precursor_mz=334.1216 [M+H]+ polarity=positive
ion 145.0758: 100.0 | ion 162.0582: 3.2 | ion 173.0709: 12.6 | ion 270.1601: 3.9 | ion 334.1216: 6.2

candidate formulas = C16H19N3O3S (-1.2 ppm), C9H13F6N7 (+2.0 ppm), C9H25ClN5O2PS (-3.6 ppm), C16H17ClFN5 (-4.0 ppm); 34 CHNOPSFCl formulas within 5 ppm
formula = C16H19N3O3S
fragments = 270.1601 C16H20N3O+; 173.0709 C10H9N2O+; 162.0582 C6H12NO2S+; 145.0758 C9H9N2+
neutral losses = O2S (sulfur dioxide) to 270.1601
smiles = Cc1cccn2cc(CC(=O)N3CC4CS(=O)(=O)CC4C3)nc12
instrument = Orbitrap ID-X
collision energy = 45% (normalized)
